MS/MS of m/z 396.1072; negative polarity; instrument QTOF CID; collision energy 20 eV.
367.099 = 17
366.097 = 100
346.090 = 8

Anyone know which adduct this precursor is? [M-H]-
Determine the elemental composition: C19H18F3NO5
Peak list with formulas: 366.097 C18H15F3NO4-
How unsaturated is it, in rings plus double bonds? 10
Structure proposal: COc1cc(C(=O)NC(CO)c2ccc(C(F)(F)F)cc2)cc2c1OCCO2
